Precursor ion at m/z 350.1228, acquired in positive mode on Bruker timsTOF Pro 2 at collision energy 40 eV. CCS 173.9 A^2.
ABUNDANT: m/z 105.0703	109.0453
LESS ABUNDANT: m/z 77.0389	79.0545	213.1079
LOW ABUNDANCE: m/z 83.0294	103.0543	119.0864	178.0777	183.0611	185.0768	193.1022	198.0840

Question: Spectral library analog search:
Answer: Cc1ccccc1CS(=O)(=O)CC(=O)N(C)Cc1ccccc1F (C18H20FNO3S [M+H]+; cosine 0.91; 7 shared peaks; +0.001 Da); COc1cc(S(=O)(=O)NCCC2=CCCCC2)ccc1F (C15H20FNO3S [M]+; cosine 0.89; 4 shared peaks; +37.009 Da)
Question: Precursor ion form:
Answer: [M+H]+
Question: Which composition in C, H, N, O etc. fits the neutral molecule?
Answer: C18H20FNO3S
Question: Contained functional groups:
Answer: amide, sulfone, benzene ring, aryl fluoride
Question: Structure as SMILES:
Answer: Cc1cccc(CS(=O)(=O)CC(=O)N(C)Cc2ccccc2F)c1
